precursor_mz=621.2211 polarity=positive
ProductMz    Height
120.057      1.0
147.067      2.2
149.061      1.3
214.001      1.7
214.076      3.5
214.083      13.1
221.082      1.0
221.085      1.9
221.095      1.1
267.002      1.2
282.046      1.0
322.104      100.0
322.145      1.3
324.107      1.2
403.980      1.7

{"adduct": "[2M+Na]+", "neutral_mass": "299.1158", "formula": "C17H17NO4", "precursor_ion": "C34H34N2NaO8+", "smiles": "O=C(C1COc2ccccc2O1)N(Cc1ccco1)C1CC1", "instrument": "Bruker timsTOF Pro 2", "collision_energy": "60 eV", "ccs": "233.4"}
